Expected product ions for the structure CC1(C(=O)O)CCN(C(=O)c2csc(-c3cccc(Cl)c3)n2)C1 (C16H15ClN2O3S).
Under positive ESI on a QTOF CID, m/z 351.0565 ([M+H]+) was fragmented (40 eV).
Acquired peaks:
221.9781 ... 100; 193.9832 ... 18; 239.9892 ... 6; 150.0112 ... 2
